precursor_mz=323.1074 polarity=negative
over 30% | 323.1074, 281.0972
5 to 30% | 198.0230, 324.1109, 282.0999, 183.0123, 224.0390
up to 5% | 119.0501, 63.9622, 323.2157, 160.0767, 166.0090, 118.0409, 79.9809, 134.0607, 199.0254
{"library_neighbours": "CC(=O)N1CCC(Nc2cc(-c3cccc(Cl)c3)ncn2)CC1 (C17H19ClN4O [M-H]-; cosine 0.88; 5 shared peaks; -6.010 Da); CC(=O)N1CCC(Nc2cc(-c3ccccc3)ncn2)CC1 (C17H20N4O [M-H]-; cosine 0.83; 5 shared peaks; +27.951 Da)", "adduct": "[M-H]-", "neutral_mass": "324.1144", "formula": "C15H20N2O4S", "neutral_losses": "C2H2O (ketene) to 281.0972", "smiles": "CC(=O)N1CCC(NS(=O)(=O)c2ccc3c(c2)CCO3)CC1", "instrument": "Bruker timsTOF Pro 2", "collision_energy": "stepped 20/40/60 eV", "ccs": "180.0"}
